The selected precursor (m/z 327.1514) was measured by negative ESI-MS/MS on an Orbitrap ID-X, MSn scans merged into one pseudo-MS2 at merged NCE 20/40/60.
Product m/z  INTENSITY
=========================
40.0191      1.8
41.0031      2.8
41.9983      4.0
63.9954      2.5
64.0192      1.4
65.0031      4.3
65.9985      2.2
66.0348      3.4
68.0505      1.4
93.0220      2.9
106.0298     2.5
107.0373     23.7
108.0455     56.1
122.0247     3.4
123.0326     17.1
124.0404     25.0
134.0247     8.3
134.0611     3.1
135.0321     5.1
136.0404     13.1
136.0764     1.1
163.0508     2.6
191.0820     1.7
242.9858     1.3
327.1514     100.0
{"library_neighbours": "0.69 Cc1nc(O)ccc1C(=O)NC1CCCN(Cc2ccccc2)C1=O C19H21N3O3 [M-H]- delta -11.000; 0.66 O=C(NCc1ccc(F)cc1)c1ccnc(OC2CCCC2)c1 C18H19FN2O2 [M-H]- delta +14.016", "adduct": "[M-H]-", "neutral_mass": "328.1587", "candidate_formulas": "C19H21FN2O2 (-0.1 ppm), C9H19F3N8O2 (+1.1 ppm), C14H22ClFN6 (+2.5 ppm), C13H27Cl2FN4 (-3.1 ppm), C15H30Cl2O3 (+4.5 ppm); 21 CHNOPSFCl formulas within 5 ppm", "formula": "C19H21FN2O2", "fragments": "136.0404 C7H6NO2-, 124.0404 C6H6NO2-, 123.0326 C6H5NO2-, 108.0455 C6H6NO-, 107.0373 C6H5NO-", "smiles": "Cc1cc(=O)[nH]cc1C(=O)N1CCCC(c2ccc(F)cc2)CC1"}
